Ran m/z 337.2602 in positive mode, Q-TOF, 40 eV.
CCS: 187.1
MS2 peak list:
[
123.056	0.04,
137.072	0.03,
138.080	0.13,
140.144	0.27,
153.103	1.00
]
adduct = [M+H]+
formula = C18H32N4O2
rdbe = 5
smiles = c1(OC)c(CNC(=O)C(C(C)C)N2CCCCC2)c(CC)nn1C
